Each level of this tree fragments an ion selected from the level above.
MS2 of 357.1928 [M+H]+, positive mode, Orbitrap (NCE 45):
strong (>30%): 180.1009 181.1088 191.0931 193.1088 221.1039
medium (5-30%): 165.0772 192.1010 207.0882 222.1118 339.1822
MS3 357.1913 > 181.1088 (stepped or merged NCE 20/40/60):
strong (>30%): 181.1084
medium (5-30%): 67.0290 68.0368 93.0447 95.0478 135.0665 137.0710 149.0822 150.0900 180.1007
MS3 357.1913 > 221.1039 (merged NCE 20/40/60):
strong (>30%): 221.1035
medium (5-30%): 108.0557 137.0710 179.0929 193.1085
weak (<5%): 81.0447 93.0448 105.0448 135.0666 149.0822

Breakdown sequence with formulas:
C19H25N4O3+ -(C11H12O2)-> C8H13N4O+
C19H25N4O3+ -(C9H12O)-> C10H13N4O2+
Formula: C19H24N4O3
Predicted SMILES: CC(C)c1ccc(OCC(=O)Nc2cc(N3CCOCC3)ncn2)cc1
